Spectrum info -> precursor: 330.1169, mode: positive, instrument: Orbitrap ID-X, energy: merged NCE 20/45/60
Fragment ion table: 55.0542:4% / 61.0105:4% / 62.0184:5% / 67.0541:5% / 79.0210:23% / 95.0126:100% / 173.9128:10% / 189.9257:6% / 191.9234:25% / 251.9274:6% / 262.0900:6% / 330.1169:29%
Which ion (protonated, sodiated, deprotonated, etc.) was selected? [M+H-H2O]+. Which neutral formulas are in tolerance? C11H18F5N5S (-0.3 ppm), C10H23ClFN5O3S (+2.2 ppm), C18H21NO4S (+3.1 ppm), C12H23F2NO6S (-3.5 ppm), C8H20ClF2N9S (-4.9 ppm); 36 CHNOPSFCl formulas within 5 ppm. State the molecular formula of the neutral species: C18H21NO4S. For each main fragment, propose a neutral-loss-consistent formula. 262.0900 C14H16NO2S+, 95.0126 C5H3O2+, 67.0541 C5H7+, 55.0542 C4H7+. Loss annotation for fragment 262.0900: C4H4O. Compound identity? CaCCinh-A01. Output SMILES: CC(C)(C)C1CCc2c(sc(NC(=O)c3ccco3)c2C(=O)O)C1.
